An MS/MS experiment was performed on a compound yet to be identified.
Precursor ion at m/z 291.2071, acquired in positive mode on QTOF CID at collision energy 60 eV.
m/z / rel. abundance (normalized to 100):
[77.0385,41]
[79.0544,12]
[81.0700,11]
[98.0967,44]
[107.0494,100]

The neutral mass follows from [M+H]+ as 291.2071 - 1.0073 = 290.1998 Da.
Against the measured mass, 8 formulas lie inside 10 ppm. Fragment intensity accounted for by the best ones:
C10H26N8S -1.0 ppm, 32%
C17H26N2O2 +1.4 ppm, 100%
C12H27ClN6 +4.3 ppm, 75%
The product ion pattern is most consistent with C17H26N2O2 (mass error +1.4 ppm, RDBE 6).
Main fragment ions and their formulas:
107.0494 C7H7O+, loss of C10H20N2O; hydroxybenzyl
98.0967 C6H12N+, loss of C11H15NO2
81.0700 C6H9+, loss of C11H18N2O2
79.0544 C6H7+, loss of C11H20N2O2
77.0385 C6H5+, loss of C11H22N2O2; phenyl
It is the C17H26N2O2 compound drawn as CCCNC(=O)C1(NCc2ccc(O)cc2)CCCCC1.
